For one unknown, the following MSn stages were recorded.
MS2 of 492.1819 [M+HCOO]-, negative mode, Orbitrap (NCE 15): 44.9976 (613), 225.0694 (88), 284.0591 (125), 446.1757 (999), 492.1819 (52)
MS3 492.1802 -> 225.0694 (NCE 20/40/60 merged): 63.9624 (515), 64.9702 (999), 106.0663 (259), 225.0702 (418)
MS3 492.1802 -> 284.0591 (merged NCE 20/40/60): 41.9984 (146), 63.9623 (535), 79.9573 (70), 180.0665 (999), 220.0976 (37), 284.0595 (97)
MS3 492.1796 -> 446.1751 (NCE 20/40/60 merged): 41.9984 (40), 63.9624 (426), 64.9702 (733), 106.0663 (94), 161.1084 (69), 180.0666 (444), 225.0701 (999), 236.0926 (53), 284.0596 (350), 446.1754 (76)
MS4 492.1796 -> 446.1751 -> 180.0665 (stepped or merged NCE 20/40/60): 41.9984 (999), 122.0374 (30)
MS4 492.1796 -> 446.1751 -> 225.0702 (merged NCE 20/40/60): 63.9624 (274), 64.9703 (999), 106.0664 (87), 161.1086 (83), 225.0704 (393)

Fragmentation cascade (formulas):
C23H30N3O7S- -(C13H17NO5)-> C10H13N2O2S-
C23H30N3O7S- -(C11H16N2O2)-> C12H14NO5S-
C23H30N3O7S- -(CH2O2)-> C22H28N3O5S- -(C13H18N2O2S)-> C9H10NO3-
C23H30N3O7S- -(CH2O2)-> C22H28N3O5S- -(C12H15NO3)-> C10H13N2O2S-
Candidate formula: C22H29N3O5S. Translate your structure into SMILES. COc1cc(OC)cc(C(=O)NCCCS(=O)(=O)N2CCN(c3ccccc3)CC2)c1.
